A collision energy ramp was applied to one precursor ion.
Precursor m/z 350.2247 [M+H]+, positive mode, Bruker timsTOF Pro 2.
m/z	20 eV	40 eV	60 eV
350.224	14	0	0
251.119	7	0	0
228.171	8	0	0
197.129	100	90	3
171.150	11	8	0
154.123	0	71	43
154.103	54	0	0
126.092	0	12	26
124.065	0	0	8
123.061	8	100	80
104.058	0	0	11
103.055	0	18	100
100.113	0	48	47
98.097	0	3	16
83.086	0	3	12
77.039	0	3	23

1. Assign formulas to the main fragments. 197.129 C10H17N2O2+, 171.150 C9H19N2O+, 154.123 C9H16NO+, 154.103 C9H13FN+, 126.092 C7H12NO+, 123.061 C8H8F+, 100.113 C6H14N+, 98.097 C6H12N+
2. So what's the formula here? C19H28FN3O2
3. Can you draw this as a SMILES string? C(=O)(NCCC(=O)N1CCCCCC1)N(C)C(C)c1ccccc1F
